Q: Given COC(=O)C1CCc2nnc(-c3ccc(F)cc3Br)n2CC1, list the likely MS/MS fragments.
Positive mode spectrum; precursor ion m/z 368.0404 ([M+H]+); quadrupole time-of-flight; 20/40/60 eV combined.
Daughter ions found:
368.041 [100] [C15H16BrFN3O2+] 308.020 [44] [C13H12BrFN3+] 199.951 [16] 253.973 [6] [C9H6BrFN3+] 291.989 [4] [C12H8BrFN3+] 336.015 [4] [C14H12BrFN3O+] 279.989 [3] [C11H8BrFN3+]
Collision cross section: 171.5
